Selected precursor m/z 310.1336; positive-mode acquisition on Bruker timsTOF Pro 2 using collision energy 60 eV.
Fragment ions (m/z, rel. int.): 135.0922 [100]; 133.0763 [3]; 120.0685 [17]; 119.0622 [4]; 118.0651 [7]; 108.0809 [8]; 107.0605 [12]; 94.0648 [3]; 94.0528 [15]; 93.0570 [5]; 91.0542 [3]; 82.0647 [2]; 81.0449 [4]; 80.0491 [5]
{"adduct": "[M+H]+", "formula": "C13H19N5O2S", "smiles": "Cc1nc(S(=O)(=O)NCc2cn3c(n2)CCCC3)cn1C"}
